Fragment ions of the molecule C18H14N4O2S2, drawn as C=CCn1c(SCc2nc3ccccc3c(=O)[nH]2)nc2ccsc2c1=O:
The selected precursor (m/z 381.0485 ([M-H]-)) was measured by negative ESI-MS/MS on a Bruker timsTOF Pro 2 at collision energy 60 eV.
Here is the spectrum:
65.998 : 2%
81.976 : 36%
89.014 : 3%
102.034 : 3%
107.991 : 6%
117.046 : 6%
121.994 : 4%
139.963 : 81%
140.961 : 2%
141.044 : 5%
150.996 : 4%
158.048 : 15%
159.057 : 100%
181.962 : 33%
182.971 : 4%
184.051 : 7%
188.004 : 2%
189.013 : 18%
223.000 : 11%
